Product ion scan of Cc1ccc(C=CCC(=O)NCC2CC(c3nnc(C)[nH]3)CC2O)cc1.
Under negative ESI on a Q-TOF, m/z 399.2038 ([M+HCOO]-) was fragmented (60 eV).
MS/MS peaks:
intense (>30%): 176.083 131.086 | moderate (5-30%): 178.099 177.114 167.130 161.059 160.088 150.103 148.088 146.072 134.072 129.070 108.056 82.040 | faint (<5%): 203.094 136.052
Collision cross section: 193.5
